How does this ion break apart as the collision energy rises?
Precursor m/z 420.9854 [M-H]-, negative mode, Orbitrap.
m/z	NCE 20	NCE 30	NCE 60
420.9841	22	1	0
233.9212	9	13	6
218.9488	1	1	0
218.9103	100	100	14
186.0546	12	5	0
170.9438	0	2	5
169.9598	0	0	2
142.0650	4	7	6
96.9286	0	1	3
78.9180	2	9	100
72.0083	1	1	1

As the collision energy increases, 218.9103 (C6H4BrO2S-) gives way to 78.9180 (Br-) as the dominant ion.
From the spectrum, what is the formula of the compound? C17H15BrN2O4S
Q: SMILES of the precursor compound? O=C(O)C(Cc1c[nH]c2ccccc12)NS(=O)(=O)c1ccc(Br)cc1
